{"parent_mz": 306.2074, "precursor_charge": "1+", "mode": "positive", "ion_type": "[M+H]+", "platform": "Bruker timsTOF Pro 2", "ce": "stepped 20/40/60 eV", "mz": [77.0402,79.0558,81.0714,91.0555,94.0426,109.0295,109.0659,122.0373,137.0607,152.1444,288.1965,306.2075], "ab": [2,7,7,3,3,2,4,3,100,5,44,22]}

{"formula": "C18H27NO3", "smiles": "C1(C2CCCCC2O)CCCN1C(=O)c1ccoc1C(C)C"}
